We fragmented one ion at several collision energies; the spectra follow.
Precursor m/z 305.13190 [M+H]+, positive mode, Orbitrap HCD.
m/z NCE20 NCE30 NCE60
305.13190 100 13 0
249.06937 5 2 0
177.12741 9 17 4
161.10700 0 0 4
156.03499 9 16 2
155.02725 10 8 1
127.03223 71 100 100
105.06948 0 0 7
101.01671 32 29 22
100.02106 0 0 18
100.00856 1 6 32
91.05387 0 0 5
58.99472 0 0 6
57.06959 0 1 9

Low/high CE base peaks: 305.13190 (C16H21N2O2S+) / 127.03223 (C5H7N2S+).
Q: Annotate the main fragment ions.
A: 177.12741 C12H17O+; 156.03499 C6H8N2OS+; 127.03223 C5H7N2S+; 101.01671 C3H5N2S+; 100.00856 C3H4N2S+
Q: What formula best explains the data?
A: C16H20N2O2S
Q: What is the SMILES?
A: O(c1ccc(C(C)(C)C)cc1)C(C)C(=O)Nc1nccs1
